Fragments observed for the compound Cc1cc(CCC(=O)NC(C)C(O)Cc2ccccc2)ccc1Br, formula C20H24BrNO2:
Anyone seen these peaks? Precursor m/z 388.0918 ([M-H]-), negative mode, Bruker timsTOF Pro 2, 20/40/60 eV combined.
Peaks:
78.9183 (150), 91.0546 (71), 240.9879 (76), 296.0303 (999), 370.0820 (91)
CCS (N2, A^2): 189.3
